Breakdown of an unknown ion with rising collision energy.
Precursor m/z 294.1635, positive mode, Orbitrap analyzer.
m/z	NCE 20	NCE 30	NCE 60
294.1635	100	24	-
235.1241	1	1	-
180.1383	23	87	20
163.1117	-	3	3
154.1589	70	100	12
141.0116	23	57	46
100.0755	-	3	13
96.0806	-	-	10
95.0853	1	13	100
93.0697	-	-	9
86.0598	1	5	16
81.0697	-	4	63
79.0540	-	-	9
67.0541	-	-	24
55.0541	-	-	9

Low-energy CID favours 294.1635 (C15H24N3OS+), whereas high-energy CID favours 95.0853 (C7H11+).
- What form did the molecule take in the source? [M+H]+
- Which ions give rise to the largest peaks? 180.1383 C11H18NO+; 154.1589 C10H20N+; 141.0116 C5H5N2OS+; 100.0755 C5H10NO+; 95.0853 C7H11+; 86.0598 C4H8NO+; 81.0697 C6H9+; 67.0541 C5H7+
- Chemical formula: C15H23N3OS
- Give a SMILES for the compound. Cc1csc(NC(=O)N2CCCC3(CCCCC3)C2)n1
